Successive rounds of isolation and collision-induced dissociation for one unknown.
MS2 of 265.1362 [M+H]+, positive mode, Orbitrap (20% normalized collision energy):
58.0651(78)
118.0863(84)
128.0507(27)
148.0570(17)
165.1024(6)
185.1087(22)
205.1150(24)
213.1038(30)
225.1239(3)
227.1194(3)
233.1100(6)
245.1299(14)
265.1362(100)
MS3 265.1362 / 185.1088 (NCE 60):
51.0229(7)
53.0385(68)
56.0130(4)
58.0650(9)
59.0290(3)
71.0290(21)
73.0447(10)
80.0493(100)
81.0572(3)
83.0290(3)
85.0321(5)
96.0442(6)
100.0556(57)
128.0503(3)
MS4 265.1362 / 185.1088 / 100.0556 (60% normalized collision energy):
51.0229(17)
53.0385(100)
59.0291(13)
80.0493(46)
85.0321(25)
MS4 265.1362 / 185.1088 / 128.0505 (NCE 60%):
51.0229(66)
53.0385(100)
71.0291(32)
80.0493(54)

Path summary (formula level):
C11H19F2N2O3+, minus C2H5FO2 gives C9H14FN2O+, minus C4H7NO gives C5H7FN+
C11H19F2N2O3+, minus C2H5FO2 gives C9H14FN2O+, minus C3H7N gives C6H7FNO+
Question: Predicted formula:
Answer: C11H18F2N2O3
Question: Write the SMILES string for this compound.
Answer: CCC(NC(=O)C1CCNCC1(F)F)C(=O)OC
